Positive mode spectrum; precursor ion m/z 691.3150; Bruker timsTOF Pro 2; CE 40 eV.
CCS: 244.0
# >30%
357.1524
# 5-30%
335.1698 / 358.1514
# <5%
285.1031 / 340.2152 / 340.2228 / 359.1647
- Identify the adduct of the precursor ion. [2M+Na]+
- MONOISOTOPIC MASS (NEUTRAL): 334.1617
- Determine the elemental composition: C14H21F3N4O2
